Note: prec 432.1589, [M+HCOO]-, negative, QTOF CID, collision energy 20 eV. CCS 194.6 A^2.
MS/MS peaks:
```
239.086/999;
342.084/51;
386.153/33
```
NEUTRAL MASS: 387.1617
FORMULA: C20H25N3O3S
RDBE: 10
SMILES: CC(NC(=O)N1CCCN(S(=O)(=O)c2ccccc2)CC1)c1ccccc1
NAME: 4-(benzenesulfonyl)-N-(1-phenylethyl)-1,4-diazepane-1-carboxamide
